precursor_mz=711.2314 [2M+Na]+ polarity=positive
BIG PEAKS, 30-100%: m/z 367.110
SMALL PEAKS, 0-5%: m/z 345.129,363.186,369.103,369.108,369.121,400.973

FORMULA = C18H20N2O3S
INSTRUMENT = Bruker timsTOF Pro 2
COLLISION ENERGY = 40 eV
CCS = 247.4
